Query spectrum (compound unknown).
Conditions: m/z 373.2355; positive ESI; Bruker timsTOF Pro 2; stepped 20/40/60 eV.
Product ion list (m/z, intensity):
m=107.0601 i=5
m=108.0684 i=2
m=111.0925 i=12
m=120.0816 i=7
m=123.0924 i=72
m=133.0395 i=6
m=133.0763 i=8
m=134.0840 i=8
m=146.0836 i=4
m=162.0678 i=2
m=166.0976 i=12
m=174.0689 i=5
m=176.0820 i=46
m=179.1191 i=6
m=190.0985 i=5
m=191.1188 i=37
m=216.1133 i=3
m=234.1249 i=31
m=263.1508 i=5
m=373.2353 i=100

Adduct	[M+H]+
Formula	C19H28N6O2
Name	1-{[6-(2-methylmorpholin-4-yl)pyridin-3-yl]methyl}-3-[(1,3,5-trimethyl-1H-pyrazol-4-yl)methyl]urea
Smiles	Cc1nn(C)c(C)c1CNC(=O)NCc1ccc(N2CCOC(C)C2)nc1
